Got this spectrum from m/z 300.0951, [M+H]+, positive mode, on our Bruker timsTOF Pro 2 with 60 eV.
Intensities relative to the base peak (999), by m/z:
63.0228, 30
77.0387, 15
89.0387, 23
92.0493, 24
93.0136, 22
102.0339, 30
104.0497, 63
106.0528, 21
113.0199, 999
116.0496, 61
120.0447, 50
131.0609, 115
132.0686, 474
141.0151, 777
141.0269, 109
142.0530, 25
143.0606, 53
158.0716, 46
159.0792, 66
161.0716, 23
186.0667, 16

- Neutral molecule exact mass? 299.0870
- What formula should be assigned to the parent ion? C16H12F2N3O+
- Predicted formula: C16H11F2N3O
- What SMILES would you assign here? O=C(Nc1cccc(-c2ncc[nH]2)c1)c1cccc(F)c1F
